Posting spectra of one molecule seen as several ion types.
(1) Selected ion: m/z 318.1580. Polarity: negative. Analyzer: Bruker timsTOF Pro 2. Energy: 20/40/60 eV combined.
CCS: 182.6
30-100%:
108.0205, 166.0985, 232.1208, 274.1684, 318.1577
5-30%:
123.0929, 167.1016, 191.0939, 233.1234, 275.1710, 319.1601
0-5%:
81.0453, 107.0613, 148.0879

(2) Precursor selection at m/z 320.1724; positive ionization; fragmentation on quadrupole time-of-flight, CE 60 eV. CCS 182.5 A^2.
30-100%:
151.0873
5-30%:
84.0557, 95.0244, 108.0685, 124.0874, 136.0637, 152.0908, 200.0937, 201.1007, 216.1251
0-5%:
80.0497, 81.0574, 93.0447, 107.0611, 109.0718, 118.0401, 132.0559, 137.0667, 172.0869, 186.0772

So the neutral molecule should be 319.1653 from 318.1580 as [M-H]-, 319.1651 from 320.1724 as [M+H]+.
Assigned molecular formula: C15H21N5O3
Formula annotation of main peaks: from the [M-H]- precursor, 274.1684 C14H20N5O-; 232.1208 C11H14N5O-; 166.0985 C8H12N3O-; 123.0929 C7H11N2-; 108.0205 C4H2N3O-
Compound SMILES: CC(C)(C)c1cc(C(=O)Nc2ccn(C(C)(C)C(=O)O)n2)[nH]n1
